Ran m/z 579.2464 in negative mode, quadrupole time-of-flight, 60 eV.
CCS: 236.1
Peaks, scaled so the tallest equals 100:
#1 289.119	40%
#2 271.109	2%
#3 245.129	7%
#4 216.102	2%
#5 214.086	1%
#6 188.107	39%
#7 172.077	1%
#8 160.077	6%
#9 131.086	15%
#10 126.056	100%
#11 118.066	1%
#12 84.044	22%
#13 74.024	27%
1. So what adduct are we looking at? [2M-H]-
2. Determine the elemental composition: C15H18N2O4
3. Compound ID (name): 2-[(1-methyl-6-oxo-2-phenylpiperidin-3-yl)formamido]acetic acid
4. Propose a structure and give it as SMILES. CN1C(=O)CCC(C(=O)NCC(=O)O)C1c1ccccc1
